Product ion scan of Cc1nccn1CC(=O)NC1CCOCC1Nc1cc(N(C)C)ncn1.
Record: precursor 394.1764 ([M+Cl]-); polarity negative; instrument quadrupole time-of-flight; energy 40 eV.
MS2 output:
121.0407;7.8 C6H5N2O-|137.0834;17.3 C6H9N4-|163.1066;4.0|236.1516;100.0 C11H18N5O-|237.1502;3.9|262.1305;65.7 C12H16N5O2-|358.2001;50.1 C17H24N7O2-
Ion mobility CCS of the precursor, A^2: 196.2
